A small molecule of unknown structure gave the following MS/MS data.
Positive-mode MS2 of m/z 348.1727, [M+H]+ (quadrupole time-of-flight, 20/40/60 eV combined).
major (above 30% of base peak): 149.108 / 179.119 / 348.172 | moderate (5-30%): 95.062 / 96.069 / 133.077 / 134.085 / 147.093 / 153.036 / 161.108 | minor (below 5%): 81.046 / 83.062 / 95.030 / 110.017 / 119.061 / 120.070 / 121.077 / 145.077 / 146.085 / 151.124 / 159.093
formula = C18H22FN3O3
smiles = COc1ccc(C(=O)NC(c2nccn2C)C2CCOCC2)c(F)c1
